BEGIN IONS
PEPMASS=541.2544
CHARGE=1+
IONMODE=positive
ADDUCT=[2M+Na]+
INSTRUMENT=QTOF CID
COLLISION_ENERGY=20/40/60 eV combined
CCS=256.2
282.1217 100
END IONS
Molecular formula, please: C14H17N3O2. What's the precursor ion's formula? C28H34N6NaO4+. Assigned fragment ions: 282.1217 C14H17N3NaO2+.
